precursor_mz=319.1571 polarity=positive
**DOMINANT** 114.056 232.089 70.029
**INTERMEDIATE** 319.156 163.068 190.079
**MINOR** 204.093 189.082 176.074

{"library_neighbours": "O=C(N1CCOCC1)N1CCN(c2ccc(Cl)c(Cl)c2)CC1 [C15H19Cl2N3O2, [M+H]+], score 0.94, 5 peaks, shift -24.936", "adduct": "[M+H]+", "formula": "C16H19FN4O2", "fragments": "232.089 C12H11FN3O+; 114.056 C5H8NO2+; 70.029 C3H4NO+", "neutral_losses": "C4H9NO (morpholine) to 232.089", "smiles": "N#Cc1c(F)cccc1N1CCN(C(=O)N2CCOCC2)CC1", "instrument": "Bruker timsTOF Pro 2", "collision_energy": "20/40/60 eV combined", "ccs": "169.5"}
